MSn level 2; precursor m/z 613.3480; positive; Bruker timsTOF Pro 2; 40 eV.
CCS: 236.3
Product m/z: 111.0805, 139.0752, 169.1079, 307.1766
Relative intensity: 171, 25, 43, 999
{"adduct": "[2M+H]+", "formula": "C15H22N4O3", "smiles": "CC1(C(=O)N2CCCC(c3nc(=O)[nH][nH]3)C2)CC2CCC1O2"}
